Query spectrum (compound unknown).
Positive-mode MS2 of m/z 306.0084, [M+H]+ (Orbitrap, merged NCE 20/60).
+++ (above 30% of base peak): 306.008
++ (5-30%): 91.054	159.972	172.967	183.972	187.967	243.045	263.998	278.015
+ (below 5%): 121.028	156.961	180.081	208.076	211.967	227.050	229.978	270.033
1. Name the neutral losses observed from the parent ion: CO (carbon monoxide) to 278.015
2. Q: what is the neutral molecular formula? C15H9Cl2NO2
3. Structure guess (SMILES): O=c1cc(Nc2cc(Cl)cc(Cl)c2)c2ccccc2o1
